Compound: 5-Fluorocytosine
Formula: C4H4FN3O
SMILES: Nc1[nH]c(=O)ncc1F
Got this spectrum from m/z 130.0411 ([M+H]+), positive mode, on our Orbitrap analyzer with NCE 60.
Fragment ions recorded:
m/e	I	annotation
58.0086	65
60.0243	25
67.0289	12	C3H3N2+
85.0195	52	C3H2FN2+
87.0351	27	C3H4FN2+
112.0304	15	C4H3FN3+
113.0144	100	C4H2FN2O+
130.0411	15	C4H5FN3O+
